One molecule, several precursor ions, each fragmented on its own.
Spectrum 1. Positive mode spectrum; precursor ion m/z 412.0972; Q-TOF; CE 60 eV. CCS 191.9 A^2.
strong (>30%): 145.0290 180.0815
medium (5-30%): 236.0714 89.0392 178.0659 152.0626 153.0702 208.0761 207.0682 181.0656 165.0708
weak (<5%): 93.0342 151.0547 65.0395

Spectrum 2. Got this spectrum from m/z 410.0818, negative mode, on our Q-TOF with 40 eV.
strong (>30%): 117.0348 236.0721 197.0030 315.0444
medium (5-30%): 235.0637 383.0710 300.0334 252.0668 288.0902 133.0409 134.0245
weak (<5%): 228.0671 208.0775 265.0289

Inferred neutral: 411.0899 from 412.0972 as [M+H]+; 411.0891 from 410.0818 as [M-H]-
Q: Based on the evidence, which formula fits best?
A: C20H17N3O5S
Q: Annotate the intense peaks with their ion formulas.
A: from the [M-H]- precursor, 315.0444 C15H11N2O4S-, 300.0334 C15H10NO4S-, 236.0721 C15H10NO2-, 197.0030 C7H5N2O3S-, 117.0348 C8H5O-
Q: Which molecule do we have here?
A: N-{4-[(3,4-dimethyl-1,2-oxazol-5-yl)sulfamoyl]phenyl}-1-benzofuran-2-carboxamide
Q: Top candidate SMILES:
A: c1(C)c(C)noc1NS(=O)(=O)c1ccc(NC(=O)c2cc3ccccc3o2)cc1
